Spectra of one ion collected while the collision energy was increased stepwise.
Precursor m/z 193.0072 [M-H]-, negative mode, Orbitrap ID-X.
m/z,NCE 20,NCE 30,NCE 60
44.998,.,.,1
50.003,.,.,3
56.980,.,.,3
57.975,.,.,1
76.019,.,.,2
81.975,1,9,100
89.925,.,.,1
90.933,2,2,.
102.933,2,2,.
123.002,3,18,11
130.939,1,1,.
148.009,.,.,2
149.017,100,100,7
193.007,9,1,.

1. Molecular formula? C8H6N2O2S
2. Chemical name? 3-methyl-[1,2]thiazolo[5,4-b]pyridine-5-carboxylic acid
3. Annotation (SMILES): Cc1nsc2ncc(C(=O)O)cc12
